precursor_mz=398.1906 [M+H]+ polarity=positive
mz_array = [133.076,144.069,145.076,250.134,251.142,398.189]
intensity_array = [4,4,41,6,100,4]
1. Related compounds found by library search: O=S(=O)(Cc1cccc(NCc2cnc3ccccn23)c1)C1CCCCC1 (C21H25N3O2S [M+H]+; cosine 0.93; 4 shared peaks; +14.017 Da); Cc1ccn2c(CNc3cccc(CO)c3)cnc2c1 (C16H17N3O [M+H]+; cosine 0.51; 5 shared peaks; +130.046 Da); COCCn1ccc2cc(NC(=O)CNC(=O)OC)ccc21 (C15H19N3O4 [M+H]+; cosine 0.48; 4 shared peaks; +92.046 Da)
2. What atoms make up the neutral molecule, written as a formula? C22H27N3O2S
3. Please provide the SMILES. c1cc(CS(=O)(=O)C2CCCCC2)cc(NCc2cnc3cc(C)ccn23)c1
4. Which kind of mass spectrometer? Bruker timsTOF Pro 2
5. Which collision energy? 40 eV
6. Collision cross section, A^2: 190.3
